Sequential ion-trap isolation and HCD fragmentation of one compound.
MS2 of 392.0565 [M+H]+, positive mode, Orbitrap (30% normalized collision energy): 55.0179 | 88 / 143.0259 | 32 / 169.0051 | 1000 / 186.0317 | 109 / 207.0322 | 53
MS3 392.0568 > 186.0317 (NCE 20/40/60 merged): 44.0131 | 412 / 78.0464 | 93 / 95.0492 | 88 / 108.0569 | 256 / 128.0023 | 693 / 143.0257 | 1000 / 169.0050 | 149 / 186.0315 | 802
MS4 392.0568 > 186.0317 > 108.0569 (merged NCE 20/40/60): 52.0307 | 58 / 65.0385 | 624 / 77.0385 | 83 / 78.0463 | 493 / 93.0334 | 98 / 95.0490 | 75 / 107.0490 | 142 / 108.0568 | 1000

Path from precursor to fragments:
C18H16Cl2N3O3+ -(C10H7ClN2O)-> C8H9ClNO2+ -(CHClNO)-> C7H8O+
Molecular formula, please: C18H15Cl2N3O3
Canonical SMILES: o1nc(-c2cccc(Cl)c2)nc1CCNC(=O)c1ccc(Cl)c(OC)c1
